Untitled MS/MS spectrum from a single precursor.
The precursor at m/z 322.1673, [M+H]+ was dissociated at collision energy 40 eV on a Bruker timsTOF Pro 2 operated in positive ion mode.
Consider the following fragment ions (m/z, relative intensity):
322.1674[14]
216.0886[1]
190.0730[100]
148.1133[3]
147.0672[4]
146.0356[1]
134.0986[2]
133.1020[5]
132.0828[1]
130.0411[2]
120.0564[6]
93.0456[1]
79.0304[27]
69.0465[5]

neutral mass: 321.1590
precursor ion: C18H20N5O+
fragments: 190.0730 C8H8N5O+; 120.0564 C6H6N3+; 79.0304 C4H3N2+
formula: C18H19N5O
rdbe: 12
groups: amide, benzene ring, imidazole
smiles: Cc1ccc(C)c(C(C)NC(=O)c2ccc(-n3ccnc3)nn2)c1
